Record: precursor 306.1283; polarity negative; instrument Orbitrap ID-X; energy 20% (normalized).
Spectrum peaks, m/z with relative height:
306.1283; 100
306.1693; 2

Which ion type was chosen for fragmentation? [M-H]-. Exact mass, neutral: 307.1354. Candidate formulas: C9H20F3N3O5 (+0.2 ppm), C15H21N3O2S (+0.4 ppm), C12H19F6NO (-4.9 ppm); 15 CHNOPSFCl formulas within 5 ppm. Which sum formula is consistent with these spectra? C15H21N3O2S. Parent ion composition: C15H20N3O2S-.
